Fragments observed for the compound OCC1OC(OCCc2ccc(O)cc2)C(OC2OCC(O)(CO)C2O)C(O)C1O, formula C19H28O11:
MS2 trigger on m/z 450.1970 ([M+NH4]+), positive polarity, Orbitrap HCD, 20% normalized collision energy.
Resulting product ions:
+++ above 30% of base peak:
115.039	133.049	145.065
++ 5-30%:
85.028	87.044	97.028	121.065	127.039	145.050	150.076	163.075	175.075	187.075	205.086	217.086	235.097	247.097	259.081	265.108	295.102
